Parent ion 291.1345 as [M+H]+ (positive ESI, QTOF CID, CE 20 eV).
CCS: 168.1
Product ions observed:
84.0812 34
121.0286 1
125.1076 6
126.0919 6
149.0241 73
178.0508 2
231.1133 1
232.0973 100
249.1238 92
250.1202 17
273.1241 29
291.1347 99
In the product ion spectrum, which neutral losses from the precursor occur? H2O (water) to 273.1241; C2H2O (ketene) to 249.1238
What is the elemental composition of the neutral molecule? C15H18N2O4
SMILES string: C(=O)(c1ccc(C(=O)O)cc1)N1CCCC(NC(C)=O)C1
